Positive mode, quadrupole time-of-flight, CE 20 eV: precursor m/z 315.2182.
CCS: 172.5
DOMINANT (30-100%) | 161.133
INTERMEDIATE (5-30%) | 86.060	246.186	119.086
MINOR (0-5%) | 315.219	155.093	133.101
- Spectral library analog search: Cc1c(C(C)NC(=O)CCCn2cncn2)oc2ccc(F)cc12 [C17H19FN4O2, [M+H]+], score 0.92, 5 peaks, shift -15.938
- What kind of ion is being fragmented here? [M+H]+
- Which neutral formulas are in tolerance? C18H26N4O (+0.8 ppm), C15H27FN4O2 (-2.8 ppm), C17H30O5 (+5.1 ppm); 15 CHNOPSFCl formulas within 10 ppm
- Formula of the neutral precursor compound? C18H26N4O
- Give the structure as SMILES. C(C)c1ccc(C(NC(=O)CCCn2cncn2)C(C)C)cc1
